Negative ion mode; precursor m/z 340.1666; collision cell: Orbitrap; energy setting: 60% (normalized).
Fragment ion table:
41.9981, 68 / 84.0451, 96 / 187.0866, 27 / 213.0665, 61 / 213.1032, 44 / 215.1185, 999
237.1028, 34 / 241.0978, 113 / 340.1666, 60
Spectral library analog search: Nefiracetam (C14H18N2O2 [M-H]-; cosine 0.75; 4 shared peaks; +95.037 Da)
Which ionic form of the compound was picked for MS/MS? [M-H]-
Which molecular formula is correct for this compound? C19H23N3O3
rdbe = 10
Chemical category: Organic acids and derivatives > Carboxylic acids and derivatives > Amino acids, peptides, and analogues
Structure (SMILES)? C1CCc2nc3oc(C)c(C)c3c(NC(=O)CN3CCCC3=O)c2C1
Any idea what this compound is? Coluracetam
